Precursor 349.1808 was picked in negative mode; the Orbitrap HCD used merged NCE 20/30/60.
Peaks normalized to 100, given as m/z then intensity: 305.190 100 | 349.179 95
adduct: [M-H]-
neutral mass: 350.1882
formula: C23H26O3
class: Benzene and substituted derivatives / Benzophenones
smiles: Cc1cc2c(cc1C(=O)c1ccc(C(=O)O)cc1)C(C)(C)CCC2(C)C
